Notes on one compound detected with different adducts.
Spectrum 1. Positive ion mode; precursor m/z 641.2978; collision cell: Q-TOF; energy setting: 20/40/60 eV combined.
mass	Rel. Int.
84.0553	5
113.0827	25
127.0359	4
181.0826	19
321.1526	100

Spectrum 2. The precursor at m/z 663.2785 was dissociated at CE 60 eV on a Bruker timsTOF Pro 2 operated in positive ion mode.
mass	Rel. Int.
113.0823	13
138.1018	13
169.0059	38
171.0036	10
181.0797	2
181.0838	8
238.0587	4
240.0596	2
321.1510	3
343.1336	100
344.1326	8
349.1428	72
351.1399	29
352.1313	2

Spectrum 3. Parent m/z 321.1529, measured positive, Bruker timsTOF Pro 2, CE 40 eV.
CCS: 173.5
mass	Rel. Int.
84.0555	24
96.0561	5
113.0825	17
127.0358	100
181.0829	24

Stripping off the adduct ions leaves 320.1453 from 641.2978 as [2M+H]+, 320.1446 from 663.2785 as [2M+Na]+, 320.1456 from 321.1529 as [M+H]+.
FORMULA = C16H18F2N4O
FRAGMENTS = from the [2M+Na]+ precursor, 343.1336 C16H18F2N4NaO+; 169.0059 C9H3FNaO+; 113.0823 C4H9N4+
SMILES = Cn1cnnc1CNC(=O)C1(c2ccc(F)cc2F)CCCC1
